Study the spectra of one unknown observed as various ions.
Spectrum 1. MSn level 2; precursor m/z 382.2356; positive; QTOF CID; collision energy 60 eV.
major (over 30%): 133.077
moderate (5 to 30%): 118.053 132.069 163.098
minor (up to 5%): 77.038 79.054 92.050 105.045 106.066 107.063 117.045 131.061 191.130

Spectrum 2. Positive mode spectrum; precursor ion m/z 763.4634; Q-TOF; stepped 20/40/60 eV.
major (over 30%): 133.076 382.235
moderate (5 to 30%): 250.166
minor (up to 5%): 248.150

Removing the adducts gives 381.2283 from 382.2356 as [M+H]+, 381.2281 from 763.4634 as [2M+H]+.
Best-fit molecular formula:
C20H27N7O
Which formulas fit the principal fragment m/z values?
from the [2M+H]+ precursor, 382.235 C20H28N7O+; 250.166 C12H20N5O+; 248.150 C12H18N5O+; 133.076 C8H9N2+
Candidate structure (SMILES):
C1(NCc2cc(C#N)n(C)c2C)CCN(c2nc(C(=O)NC)nc(C)c2C)C1
